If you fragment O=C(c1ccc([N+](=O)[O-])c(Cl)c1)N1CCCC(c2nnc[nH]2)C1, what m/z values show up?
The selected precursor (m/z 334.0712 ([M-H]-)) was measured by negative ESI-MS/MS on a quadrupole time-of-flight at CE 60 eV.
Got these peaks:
81.034 (16), 89.028 (10), 94.040 (59), 104.051 (12), 108.055 (37), 120.057 (43), 121.051 (26), 123.077 (11), 125.988 (64), 132.031 (11), 149.083 (100), 162.031 (15), 173.035 (11), 197.041 (11), 224.084 (29)
Collision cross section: 174.0
